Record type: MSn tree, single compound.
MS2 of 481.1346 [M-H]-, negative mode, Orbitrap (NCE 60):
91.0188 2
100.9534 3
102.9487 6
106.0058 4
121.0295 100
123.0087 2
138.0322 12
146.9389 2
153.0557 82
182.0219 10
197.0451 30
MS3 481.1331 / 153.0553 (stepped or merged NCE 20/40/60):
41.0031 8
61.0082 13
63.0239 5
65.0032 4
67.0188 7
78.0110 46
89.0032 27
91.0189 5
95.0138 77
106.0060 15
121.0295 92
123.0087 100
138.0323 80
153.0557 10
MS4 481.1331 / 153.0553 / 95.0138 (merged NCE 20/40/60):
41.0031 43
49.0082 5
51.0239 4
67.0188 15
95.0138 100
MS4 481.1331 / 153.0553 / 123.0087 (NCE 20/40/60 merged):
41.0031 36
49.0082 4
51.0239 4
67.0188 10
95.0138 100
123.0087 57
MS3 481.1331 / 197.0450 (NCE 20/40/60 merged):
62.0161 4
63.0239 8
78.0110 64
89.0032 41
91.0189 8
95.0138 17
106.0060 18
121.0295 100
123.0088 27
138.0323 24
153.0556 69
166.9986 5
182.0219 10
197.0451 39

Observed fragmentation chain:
C22H25O12-, minus C14H16O9 gives C8H9O3-, minus C3H6O gives C5H3O2-
C22H25O12-, minus C14H16O9 gives C8H9O3-, minus C2H6 gives C6H3O3-
C22H25O12-, minus C13H16O7 gives C9H9O5-
formula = C22H26O12
class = Tannins / Hydrolyzable tannins
smiles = COc1cc(C(=O)OCc2ccc(OC3OC(CO)C(O)C(O)C3O)c(O)c2)cc(OC)c1O
